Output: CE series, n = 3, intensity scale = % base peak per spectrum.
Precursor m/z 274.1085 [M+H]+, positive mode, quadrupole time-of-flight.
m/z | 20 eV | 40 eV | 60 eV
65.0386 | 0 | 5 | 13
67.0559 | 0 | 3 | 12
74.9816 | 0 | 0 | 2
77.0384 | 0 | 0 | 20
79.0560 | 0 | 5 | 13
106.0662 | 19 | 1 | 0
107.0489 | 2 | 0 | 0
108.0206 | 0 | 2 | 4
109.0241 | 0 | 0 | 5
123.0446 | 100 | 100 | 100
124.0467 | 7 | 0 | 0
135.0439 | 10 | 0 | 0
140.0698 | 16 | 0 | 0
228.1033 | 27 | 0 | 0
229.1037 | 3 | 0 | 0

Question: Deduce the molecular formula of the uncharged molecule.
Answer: C15H15NO4
Question: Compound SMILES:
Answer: CCc1ccc(C(=O)NC(C(=O)O)c2ccccc2)o1
Question: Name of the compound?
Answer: (2S)-2-[(5-ethylfuran-2-yl)formamido]-2-phenylacetic acid
